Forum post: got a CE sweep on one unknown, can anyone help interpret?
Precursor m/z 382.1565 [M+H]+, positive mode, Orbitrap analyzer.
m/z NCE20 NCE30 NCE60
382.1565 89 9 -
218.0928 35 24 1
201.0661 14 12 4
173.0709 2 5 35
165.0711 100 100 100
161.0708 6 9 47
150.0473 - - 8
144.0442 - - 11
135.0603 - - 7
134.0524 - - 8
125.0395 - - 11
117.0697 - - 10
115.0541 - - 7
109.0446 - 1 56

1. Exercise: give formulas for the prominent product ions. 218.0928 C11H12N3O2+, 201.0661 C11H9N2O2+, 173.0709 C10H9N2O+, 165.0711 C10H10FO+, 161.0708 C9H9N2O+, 144.0442 C9H6NO+, 125.0395 C7H6FO+, 117.0697 C9H9+
2. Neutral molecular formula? C21H20FN3O3
3. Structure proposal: O=c1c2ccccc2nc(C)n1CC(=O)NC1CCc2cc(F)c(OC)cc21
